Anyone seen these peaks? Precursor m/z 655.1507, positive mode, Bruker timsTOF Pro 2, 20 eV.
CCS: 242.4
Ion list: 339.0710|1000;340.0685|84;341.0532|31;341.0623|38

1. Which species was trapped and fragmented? [2M+Na]+
2. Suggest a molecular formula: C15H13FN4OS
3. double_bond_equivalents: 11
